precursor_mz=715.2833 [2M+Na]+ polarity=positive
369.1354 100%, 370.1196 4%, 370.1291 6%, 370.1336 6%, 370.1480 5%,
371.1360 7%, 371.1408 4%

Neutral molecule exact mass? 346.1463
Provide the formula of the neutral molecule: C17H22N4O2S
Which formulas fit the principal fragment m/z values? 369.1354 C17H22N4NaO2S+
Instrument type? Bruker timsTOF Pro 2
Energy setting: 20 eV
Collision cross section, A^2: 246.4
